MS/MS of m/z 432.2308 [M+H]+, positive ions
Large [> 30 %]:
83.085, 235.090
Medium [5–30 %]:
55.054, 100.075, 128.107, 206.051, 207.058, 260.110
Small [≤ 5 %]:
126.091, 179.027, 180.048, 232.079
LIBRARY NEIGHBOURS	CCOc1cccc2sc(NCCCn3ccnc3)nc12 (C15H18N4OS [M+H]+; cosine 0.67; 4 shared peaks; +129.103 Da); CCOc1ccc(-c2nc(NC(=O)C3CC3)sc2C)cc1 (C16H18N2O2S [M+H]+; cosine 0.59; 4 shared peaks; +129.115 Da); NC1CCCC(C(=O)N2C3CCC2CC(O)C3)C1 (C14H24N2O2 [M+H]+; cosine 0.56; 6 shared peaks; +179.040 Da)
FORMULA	C23H33N3O3S
FRAGMENTS	235.090 C12H15N2OS+; 207.058 C10H11N2OS+; 128.107 C7H14NO+; 83.085 C6H11+; 55.054 C4H7+
SMILES	CCOc1cccc2sc(N(CCCN3CCOCC3)C(=O)C3CCCCC3)nc12
INSTRUMENT	Orbitrap ID-X
COLLISION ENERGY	NCE 60%
